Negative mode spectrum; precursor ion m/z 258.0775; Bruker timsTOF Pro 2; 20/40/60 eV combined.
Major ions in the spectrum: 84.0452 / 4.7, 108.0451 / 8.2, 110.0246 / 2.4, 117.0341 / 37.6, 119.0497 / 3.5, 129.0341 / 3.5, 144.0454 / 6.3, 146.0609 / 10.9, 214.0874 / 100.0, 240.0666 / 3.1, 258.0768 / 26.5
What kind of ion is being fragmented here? [M-H]-
Which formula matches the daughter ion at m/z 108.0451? C6H6NO-
Name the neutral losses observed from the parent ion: CO2 (carbon dioxide) to 214.0874
So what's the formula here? C14H13NO4
Structure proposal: o1c(CNC(=O)C2CC2C(=O)O)cc2ccccc12
